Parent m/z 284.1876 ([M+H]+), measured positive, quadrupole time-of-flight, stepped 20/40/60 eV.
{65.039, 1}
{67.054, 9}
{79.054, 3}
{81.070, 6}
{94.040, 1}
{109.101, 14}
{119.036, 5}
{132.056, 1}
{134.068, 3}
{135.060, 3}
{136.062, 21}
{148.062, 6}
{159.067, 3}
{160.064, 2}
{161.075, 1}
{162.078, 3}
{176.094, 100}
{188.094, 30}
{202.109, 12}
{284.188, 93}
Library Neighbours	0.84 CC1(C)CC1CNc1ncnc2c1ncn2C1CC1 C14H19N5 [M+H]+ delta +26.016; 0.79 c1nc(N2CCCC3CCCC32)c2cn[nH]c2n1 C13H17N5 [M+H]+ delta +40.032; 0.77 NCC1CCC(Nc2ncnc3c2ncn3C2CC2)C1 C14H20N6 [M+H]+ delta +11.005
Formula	C16H21N5
Fragments	202.109 C10H12N5+, 188.094 C9H10N5+, 176.094 C8H10N5+, 148.062 C6H6N5+, 136.062 C5H6N5+, 109.101 C8H13+, 81.070 C6H9+, 67.054 C5H7+
Diagnostic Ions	136.062 = protonated adenine
Smiles	c1nc(NC2CC23CCCCC3)c2ncn(C3CC3)c2n1
